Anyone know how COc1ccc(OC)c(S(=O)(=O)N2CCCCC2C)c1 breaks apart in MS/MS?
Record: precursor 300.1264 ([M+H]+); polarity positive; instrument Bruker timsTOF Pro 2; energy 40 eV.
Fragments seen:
strong (>30%): 77.039 84.081 92.026 107.049 109.065
medium (5-30%): 79.054 81.070 94.041 98.097 105.034 125.060 135.056 137.060 153.055
weak (<5%): 122.036
CCS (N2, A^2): 160.8
